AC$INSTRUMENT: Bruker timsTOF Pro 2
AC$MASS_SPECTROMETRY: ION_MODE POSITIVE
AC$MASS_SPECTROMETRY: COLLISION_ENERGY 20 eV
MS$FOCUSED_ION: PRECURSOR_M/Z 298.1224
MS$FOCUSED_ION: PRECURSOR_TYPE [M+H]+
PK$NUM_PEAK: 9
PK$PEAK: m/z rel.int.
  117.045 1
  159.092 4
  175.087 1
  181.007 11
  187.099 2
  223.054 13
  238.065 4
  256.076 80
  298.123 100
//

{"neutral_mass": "297.1147", "fragments": "256.076 C10H14N3O3S+, 223.054 C10H11N2O2S+, 181.007 C7H5N2O2S+", "formula": "C13H19N3O3S", "smiles": "CC(O)CNS(=O)(=O)c1ccc2c(cnn2C(C)C)c1"}
